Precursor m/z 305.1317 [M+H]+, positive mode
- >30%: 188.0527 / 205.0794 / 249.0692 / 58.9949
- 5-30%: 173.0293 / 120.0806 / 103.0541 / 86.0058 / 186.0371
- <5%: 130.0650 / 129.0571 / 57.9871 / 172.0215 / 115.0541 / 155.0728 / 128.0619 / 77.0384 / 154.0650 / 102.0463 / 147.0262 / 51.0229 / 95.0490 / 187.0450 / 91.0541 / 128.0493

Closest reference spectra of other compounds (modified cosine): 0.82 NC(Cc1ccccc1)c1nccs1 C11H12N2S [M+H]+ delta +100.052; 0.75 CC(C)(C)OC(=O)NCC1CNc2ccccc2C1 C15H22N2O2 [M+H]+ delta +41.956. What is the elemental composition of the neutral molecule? C16H20N2O2S. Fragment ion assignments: 249.0692 C12H13N2O2S+; 205.0794 C11H13N2S+; 188.0527 C11H10NS+. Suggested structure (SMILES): CC(C)(C)OC(=O)NC(Cc1ccccc1)c1nccs1. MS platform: Orbitrap ID-X, MSn scans merged into one pseudo-MS2. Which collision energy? stepped or merged NCE 15/20/40/60.
